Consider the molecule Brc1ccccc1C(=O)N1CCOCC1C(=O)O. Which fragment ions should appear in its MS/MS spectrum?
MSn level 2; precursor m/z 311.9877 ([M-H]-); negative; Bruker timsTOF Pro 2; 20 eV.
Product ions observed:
[198.940,100]  [78.920,21] [Br-]  [311.988,19] [C12H11BrNO4-]  [154.951,5] [C6H4Br-]
Ion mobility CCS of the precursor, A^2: 159.6
